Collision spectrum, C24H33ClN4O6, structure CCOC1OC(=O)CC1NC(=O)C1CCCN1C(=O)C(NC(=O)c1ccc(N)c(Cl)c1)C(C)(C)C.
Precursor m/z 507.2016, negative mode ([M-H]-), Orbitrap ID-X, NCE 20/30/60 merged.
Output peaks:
major [above 30% of base peak]: 113.072, 221.085, 241.119, 265.074, 379.153, 507.200
moderate [5-30%]: 55.018, 82.029, 99.009, 126.011, 151.006, 151.088, 195.077
minor [below 5%]: 52.019, 165.022, 169.098, 180.010, 206.061, 213.088, 361.142
